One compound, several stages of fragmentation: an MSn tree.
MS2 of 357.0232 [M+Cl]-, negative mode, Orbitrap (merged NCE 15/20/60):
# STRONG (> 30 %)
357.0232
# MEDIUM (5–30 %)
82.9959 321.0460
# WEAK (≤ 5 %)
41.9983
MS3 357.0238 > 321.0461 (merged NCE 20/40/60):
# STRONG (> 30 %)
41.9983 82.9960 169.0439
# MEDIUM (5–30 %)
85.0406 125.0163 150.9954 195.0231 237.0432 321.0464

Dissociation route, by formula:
C15H15Cl2N2O2S- -(ClH)-> C15H14ClN2O2S-
FORMULA	C15H15ClN2O2S
SMILES	O=C(Cc1ccc(Cl)cc1)NCCNC(=O)c1cccs1
